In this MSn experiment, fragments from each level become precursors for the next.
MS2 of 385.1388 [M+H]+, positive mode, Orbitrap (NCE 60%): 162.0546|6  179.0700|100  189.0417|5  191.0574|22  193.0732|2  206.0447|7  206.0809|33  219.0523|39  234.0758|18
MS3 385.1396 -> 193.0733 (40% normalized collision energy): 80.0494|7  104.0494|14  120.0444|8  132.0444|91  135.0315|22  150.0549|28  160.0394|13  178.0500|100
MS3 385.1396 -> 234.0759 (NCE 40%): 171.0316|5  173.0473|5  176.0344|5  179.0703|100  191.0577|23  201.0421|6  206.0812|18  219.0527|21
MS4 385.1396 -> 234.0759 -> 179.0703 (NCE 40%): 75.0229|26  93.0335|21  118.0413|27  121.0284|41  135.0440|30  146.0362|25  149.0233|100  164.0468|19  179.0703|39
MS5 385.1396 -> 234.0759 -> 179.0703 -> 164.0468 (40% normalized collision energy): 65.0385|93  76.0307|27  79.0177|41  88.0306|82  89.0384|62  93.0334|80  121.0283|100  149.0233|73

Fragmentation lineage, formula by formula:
C20H21N2O6+ -(C10H10NO3)-> C10H11NO3+
C20H21N2O6+ -(C8H9NO2)-> C12H12NO4+ -(C2HNO)-> C10H11O3+ -(CH3)-> C9H8O3+
formula: C20H20N2O6
smiles: c1ccc(C(NC(=O)c2cc3cc(OC)c(OC)c(OC)c3[nH]2)C(=O)O)cc1
